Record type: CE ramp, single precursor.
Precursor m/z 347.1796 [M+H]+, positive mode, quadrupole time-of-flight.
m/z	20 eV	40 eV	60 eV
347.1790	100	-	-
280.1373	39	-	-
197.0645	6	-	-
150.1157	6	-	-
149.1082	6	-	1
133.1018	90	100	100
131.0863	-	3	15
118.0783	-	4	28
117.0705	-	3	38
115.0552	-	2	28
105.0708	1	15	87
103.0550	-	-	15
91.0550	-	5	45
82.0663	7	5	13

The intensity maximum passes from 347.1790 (C19H27N2O2S+) at low energy to 133.1018 (C10H13+) at high energy.
Which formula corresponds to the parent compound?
C19H26N2O2S
Structural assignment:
Cc1cc(C)c(C)c(S(=O)(=O)N2CCC(n3cccc3)CC2)c1C
